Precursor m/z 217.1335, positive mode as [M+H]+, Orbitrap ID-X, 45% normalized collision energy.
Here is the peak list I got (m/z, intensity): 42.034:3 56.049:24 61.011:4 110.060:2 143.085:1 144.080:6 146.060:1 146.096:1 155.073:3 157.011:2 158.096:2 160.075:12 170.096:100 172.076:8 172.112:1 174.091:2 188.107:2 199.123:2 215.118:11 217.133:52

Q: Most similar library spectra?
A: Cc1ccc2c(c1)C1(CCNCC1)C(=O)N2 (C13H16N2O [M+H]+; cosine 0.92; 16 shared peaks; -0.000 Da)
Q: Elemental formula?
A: C13H16N2O
Q: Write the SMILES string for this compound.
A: Cc1ccc2c(c1)NC(=O)C21CCNCC1
Q: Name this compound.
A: 6-Methylspiro[indoline-3,4'-piperidin]-2-one
